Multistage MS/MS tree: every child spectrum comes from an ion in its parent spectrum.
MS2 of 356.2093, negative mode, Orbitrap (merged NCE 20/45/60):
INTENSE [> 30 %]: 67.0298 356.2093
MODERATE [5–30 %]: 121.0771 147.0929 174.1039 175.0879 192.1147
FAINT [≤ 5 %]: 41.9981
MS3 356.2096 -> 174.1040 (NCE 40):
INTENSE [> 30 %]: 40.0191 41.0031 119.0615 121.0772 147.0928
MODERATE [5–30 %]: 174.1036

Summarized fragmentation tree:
C19H26N5O2- -(C9H14N2O2)-> C10H12N3-
Adduct: [M-H]-
Formula: C19H27N5O2
Smiles: O=C(CCc1n[nH]c2c1CCCC2)NC1CC(Cn2cccn2)CC1O
